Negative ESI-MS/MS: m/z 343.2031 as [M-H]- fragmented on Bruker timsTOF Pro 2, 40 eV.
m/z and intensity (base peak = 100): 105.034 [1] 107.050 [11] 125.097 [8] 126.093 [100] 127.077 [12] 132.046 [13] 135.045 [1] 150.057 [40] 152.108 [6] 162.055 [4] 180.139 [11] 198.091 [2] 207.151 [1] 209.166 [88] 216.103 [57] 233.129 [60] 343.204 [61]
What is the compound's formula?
C20H28N2O3
Compound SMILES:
Cc1ccc(O)c(C(=O)N2CCC(NC(=O)C3CCCCC3)CC2)c1
